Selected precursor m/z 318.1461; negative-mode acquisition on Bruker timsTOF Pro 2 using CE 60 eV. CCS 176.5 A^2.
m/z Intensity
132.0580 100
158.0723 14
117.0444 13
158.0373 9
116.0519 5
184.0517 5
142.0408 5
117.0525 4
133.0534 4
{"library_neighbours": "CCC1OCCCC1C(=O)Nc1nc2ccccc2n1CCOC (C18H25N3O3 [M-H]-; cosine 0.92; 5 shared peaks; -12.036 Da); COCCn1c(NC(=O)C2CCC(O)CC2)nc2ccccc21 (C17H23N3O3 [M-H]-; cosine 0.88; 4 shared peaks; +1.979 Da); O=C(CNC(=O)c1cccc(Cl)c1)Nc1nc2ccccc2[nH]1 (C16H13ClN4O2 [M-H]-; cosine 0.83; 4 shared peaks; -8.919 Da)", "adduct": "[M-H]-", "candidate_formulas": "C16H21N3O4 (+0.5 ppm), C14H26FN3S2 (-5.8 ppm), C19H23ClFN (+9.6 ppm); 30 CHNOPSFCl formulas within 10 ppm", "formula": "C16H21N3O4", "smiles": "COCCn1c(NC(=O)C2OCCOC2C)nc2ccccc21", "name": "rac-(2R,3R)-N-[1-(2-methoxyethyl)-1H-1,3-benzodiazol-2-yl]-3-methyl-1,4-dioxane-2-carboxamide"}
